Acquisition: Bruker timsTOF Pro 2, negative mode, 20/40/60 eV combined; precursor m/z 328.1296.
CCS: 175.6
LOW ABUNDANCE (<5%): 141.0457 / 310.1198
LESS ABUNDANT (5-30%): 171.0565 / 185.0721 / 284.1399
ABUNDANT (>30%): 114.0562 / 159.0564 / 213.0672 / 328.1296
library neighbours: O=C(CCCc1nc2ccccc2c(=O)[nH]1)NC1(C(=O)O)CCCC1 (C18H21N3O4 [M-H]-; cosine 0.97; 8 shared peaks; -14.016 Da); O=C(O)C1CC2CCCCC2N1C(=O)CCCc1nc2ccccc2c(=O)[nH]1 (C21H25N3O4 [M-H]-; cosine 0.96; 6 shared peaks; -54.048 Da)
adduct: [M-H]-
neutral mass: 329.1376
formula: C17H19N3O4
fragments: 213.0672 C12H9N2O2-; 159.0564 C9H7N2O-; 114.0562 C5H8NO2-
name: (2R)-1-[4-(4-oxo-3,4-dihydroquinazolin-2-yl)butanoyl]pyrrolidine-2-carboxylic acid
smiles: O=C(O)C1CCCN1C(=O)CCCc1nc2ccccc2c(=O)[nH]1
